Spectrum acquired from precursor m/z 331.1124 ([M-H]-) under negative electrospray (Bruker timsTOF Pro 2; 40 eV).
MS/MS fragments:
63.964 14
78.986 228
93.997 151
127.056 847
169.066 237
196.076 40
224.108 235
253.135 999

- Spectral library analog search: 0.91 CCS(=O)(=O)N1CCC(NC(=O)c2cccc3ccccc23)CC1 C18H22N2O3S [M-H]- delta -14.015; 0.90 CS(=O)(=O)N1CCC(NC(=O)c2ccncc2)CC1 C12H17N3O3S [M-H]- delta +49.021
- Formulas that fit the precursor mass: C17H20N2O3S (+0.6 ppm), C14H21FN2O4S (-2.8 ppm), C16H25ClO3S (-4.9 ppm); 72 CHNOPSFCl formulas within 10 ppm
- MolecularFormula: C17H20N2O3S
- Can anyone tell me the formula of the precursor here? C17H19N2O3S-
- Peak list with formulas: 253.135 C16H17N2O-; 169.066 C12H9O-; 127.056 C10H7-
- Which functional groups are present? amide, sulfonamide, benzene ring, piperidine
- Annotated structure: CS(=O)(=O)N1CCC(NC(=O)c2ccc3ccccc3c2)CC1
